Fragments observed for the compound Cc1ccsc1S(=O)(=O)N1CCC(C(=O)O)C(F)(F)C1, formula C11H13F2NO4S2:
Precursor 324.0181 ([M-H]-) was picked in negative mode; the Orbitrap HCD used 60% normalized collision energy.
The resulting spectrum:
LARGE, over 30%: [97.011 [C5H5S-]]
MEDIUM, 5 to 30%: [63.962 [O2S-], 56.980]
SMALL, up to 5%: [70.996, 64.970 [HO2S-], 96.004 [C5H4S-], 97.983, 160.973 [C5H5O2S2-], 141.001]
